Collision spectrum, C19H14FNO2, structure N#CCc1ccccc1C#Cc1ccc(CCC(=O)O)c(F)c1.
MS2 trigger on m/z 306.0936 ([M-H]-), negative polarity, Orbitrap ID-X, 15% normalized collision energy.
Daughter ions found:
258.091 (9), 259.075 (2), 286.086 (100)
